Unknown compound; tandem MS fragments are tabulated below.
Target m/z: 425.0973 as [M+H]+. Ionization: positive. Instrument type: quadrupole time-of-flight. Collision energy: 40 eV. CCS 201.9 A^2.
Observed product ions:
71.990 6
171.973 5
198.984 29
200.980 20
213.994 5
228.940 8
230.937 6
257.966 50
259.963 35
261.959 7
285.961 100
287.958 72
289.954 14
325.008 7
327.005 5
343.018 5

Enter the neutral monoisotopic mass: 424.0891
What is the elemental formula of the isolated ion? C19H23Cl2N4OS+
Fragment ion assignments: 325.008 C13H11Cl2N4S+, 285.961 C10H6Cl2N3OS+, 257.966 C9H6Cl2N3S+, 228.940 C8H3Cl2N2S+, 71.990 C2H2NS+
How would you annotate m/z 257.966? C9H6Cl2N3S+
Interpret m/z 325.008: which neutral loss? C6H12O
Proposed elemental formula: C19H22Cl2N4OS
In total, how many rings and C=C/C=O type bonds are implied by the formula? 10
Functional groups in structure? amide; thioether; benzene ring; aryl chloride
Please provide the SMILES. C1CCC(n2c(SCC(=O)NC3CC3)nnc2-c2ccc(Cl)cc2Cl)CC1
